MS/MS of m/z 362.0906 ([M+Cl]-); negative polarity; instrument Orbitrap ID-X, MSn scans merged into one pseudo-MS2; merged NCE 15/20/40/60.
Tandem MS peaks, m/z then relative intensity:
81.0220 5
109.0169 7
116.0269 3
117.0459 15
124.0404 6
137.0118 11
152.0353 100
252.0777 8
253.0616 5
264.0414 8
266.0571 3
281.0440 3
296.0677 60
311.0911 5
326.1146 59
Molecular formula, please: C17H17N3O4
What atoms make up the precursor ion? C17H17ClN3O4-
Identify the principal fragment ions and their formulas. 326.1146 C17H16N3O4-, 296.0677 C15H10N3O4-, 117.0459 C7H5N2-
Give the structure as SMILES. COc1cc(NC(=O)c2n[nH]c3ccccc23)cc(OC)c1OC
